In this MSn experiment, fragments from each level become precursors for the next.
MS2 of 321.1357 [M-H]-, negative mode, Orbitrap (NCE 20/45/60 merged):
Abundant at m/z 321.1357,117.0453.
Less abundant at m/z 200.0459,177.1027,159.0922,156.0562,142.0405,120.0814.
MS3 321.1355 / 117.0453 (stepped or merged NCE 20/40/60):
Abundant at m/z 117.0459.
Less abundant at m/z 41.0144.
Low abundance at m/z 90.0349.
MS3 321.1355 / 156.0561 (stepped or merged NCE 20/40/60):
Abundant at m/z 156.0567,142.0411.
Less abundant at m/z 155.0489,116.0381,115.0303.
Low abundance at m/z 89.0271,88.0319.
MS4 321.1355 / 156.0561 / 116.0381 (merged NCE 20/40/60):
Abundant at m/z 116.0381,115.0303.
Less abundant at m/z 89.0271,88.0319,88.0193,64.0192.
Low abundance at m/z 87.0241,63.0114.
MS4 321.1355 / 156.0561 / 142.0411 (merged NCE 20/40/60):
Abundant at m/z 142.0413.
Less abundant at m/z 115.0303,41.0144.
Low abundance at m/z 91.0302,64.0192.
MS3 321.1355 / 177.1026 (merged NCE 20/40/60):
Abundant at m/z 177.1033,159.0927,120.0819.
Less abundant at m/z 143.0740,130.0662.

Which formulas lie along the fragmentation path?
C18H17N4O2-, minus C11H12N2O2 gives C7H5N2-
C18H17N4O2-, minus C9H11NO2 gives C9H6N3-, minus C2H2N gives C7H4N2-
C18H17N4O2-, minus C9H11NO2 gives C9H6N3-, minus CH2 gives C8H4N3-
C18H17N4O2-, minus C8H4N2O gives C10H13N2O-
Q: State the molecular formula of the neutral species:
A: C18H18N4O2
Q: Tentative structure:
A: Cc1cccc(C)c1NC(=O)CNC(=O)c1ccc2[nH]ncc2c1
